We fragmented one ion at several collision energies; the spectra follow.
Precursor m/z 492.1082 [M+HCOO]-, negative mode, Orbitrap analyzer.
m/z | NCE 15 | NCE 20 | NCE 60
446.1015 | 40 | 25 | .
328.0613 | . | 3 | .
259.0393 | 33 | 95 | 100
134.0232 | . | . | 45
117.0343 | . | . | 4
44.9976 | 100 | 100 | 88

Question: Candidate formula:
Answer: C23H18ClN5O3
Question: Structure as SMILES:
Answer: O=C(NCCn1ncc2c(=O)n(Cc3cccc(Cl)c3)cnc21)c1cc2ccccc2o1
